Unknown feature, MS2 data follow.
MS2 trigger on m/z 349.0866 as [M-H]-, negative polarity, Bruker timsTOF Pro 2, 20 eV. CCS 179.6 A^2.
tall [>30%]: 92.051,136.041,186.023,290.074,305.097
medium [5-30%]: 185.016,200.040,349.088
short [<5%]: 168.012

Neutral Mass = 350.0936
Neutral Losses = CO2 (carbon dioxide) to 305.097
Formula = C16H18N2O5S
Groups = carboxylic acid; methoxy; sulfonamide; benzene ring; pyridine
Smiles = COc1ccc(C)cc1S(=O)(=O)NCCc1cccc(C(=O)O)n1
